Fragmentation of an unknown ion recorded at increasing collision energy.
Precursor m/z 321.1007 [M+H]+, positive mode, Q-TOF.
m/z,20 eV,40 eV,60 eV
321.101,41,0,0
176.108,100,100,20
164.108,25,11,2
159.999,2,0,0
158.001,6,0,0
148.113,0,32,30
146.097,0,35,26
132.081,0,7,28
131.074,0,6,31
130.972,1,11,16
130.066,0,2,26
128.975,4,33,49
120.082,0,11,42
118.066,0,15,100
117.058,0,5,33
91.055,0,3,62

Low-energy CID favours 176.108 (C11H14NO+), whereas high-energy CID favours 118.066 (C8H8N+).
FRAGMENTS: 176.108 C11H14NO+; 164.108 C10H14NO+; 148.113 C10H14N+; 146.097 C10H12N+; 132.081 C9H10N+; 131.074 C9H9N+; 130.066 C9H8N+; 128.975 C5H2ClO2+
FORMULA: C16H17ClN2O3
SMILES: O=C(NCc1ccccc1N1CCOCC1)c1ccc(Cl)o1
